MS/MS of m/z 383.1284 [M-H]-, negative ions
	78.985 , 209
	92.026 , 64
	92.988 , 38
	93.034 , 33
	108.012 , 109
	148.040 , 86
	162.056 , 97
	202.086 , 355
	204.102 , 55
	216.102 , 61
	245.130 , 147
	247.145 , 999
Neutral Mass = 384.1355
Candidate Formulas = C17H24N2O6S (+0.4 ppm), C15H26FO8P (+1.9 ppm), C14H25FN2O7S (-2.5 ppm), C19H29O2PS2 (+2.6 ppm); 128 CHNOPSFCl formulas within 10 ppm
Formula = C17H24N2O6S
Smiles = CN(CC1CCCN(C(=O)c2cccc(OCC(=O)O)c2)C1)S(C)(=O)=O
Instrument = Bruker timsTOF Pro 2
Collision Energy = 60 eV
Ccs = 184.9
